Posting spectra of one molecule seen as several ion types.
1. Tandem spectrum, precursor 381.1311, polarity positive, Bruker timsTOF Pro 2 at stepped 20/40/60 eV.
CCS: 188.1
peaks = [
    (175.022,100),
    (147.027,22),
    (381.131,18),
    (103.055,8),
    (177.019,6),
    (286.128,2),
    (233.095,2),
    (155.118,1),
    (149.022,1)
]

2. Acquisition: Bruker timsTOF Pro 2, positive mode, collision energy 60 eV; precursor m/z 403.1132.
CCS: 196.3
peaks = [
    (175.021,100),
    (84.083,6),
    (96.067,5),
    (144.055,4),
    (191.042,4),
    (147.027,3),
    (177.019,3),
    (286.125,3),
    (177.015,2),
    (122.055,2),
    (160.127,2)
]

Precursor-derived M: 380.1238 from 381.1311 as [M+H]+; 380.1240 from 403.1132 as [M+Na]+.
Q: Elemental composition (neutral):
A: C18H24N2O3S2
Q: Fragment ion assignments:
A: from the [M+Na]+ precursor, 175.021 C10H7OS+, 144.055 C8H9NaO+
Q: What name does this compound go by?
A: N-{2-[1-(5-methyl-1-benzothiophene-2-carbonyl)piperidin-2-yl]ethyl}methanesulfonamide
Q: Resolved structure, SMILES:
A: S(C)(=O)(=O)NCCC1CCCCN1C(=O)c1cc2cc(C)ccc2s1
